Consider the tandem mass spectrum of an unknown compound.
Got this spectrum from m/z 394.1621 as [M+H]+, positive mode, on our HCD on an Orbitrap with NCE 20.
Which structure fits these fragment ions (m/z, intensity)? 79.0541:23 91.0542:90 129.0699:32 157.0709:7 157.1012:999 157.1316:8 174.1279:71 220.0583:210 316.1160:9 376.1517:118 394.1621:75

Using [M+H]+, the arithmetic 394.1621 - 1.0073 gives 393.1548 Da for M.
Taking C21H22F3NO3 from the 60 candidates at 5 ppm (-0.9 ppm error, RDBE 10).
Fragment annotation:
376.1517 C21H21F3NO2+, loss of water (H2O)
220.0583 C9H9F3NO2+, loss of C12H14O
174.1279 C12H16N+, loss of C9H7F3O3
157.1012 C12H13+, loss of C9H10F3NO3
129.0699 C10H9+, loss of C11H14F3NO3
91.0542 C7H7+, loss of C14H16F3NO3; benzyl/tropylium
Substructure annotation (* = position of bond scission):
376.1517 *C1(c2ccccc2)CCC(NC(=O)Cc2ccc(OC(F)(F)F)cc2)CC1
220.0583 *NC(=O)Cc1ccc(OC(F)(F)F)cc1
174.1279 *NC1CCC(*)(c2ccccc2)CC1
157.1012 *C1CCC(*)(c2ccccc2)CC1
Pretty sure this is O=C(Cc1ccc(OC(F)(F)F)cc1)NC1CCC(O)(c2ccccc2)CC1 - formula checks out as C21H22F3NO3.
